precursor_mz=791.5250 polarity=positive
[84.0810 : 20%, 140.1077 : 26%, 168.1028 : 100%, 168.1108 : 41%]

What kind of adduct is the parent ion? [2M+H]+. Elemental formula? C24H33N3O2. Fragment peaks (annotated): 168.1028 C9H14NO2+; 140.1077 C8H14NO+; 84.0810 C5H10N+. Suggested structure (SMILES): CCC(=O)N1CCCCC1C(=O)N1CCC(c2c[nH]c3c(CC)cccc23)CC1. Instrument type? Bruker timsTOF Pro 2. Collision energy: 60 eV. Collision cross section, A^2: 287.3.
